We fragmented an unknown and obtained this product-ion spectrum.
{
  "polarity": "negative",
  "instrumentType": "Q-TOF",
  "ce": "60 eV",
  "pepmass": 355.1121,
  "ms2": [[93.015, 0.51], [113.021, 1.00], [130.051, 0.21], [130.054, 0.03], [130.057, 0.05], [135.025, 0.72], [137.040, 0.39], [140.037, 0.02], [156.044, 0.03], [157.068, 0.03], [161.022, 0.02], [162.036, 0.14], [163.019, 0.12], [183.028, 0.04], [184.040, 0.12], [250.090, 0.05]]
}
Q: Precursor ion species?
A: [M-H]-
Q: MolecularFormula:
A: C16H18F2N2O5
Q: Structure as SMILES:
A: C1COCC(C(=O)O)N1C(=O)CC(NC(C)=O)c1c(F)cccc1F
Q: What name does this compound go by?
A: 4-[3-(2,6-difluorophenyl)-3-acetamidopropanoyl]morpholine-3-carboxylic acid
